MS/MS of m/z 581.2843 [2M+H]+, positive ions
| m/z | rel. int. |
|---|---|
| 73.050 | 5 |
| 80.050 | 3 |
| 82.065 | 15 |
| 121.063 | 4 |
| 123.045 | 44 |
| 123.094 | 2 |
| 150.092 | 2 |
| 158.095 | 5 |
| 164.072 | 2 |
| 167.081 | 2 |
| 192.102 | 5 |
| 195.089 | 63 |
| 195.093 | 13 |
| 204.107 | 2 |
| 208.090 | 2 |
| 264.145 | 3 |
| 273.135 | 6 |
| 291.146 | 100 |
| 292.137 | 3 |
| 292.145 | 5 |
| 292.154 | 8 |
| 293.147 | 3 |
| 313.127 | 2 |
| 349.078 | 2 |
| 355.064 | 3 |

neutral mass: 290.1379
formula: C14H18N4O3
fragments: 291.146 C14H19N4O3+, 195.089 C8H11N4O2+, 123.045 C7H7O2+
smiles: Cc1cc(C)oc1C(=O)N1CCC(O)(Cn2ccnn2)C1
instrument: Bruker timsTOF Pro 2
collision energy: 40 eV
ccs: 225.1
